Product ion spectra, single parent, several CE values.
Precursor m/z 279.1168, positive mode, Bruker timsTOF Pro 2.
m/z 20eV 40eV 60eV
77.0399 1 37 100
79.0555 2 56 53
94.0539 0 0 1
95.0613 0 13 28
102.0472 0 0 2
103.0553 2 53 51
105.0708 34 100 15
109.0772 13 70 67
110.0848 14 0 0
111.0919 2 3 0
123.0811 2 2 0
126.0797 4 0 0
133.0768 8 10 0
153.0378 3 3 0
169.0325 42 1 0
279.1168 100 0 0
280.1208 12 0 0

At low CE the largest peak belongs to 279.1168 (C14H19N2O2S+); by high CE, 77.0399 (C6H5+) is largest.
Adduct	[M+H]+
Fragments	169.0325 C8H9O2S+; 110.0848 C6H10N2+; 109.0772 C6H9N2+; 105.0708 C8H9+; 103.0553 C8H7+; 95.0613 C5H7N2+; 79.0555 C6H7+; 77.0399 C6H5+
Formula	C14H18N2O2S
Smiles	CCc1ccc(S(=O)(=O)n2cc(C)nc2CC)cc1
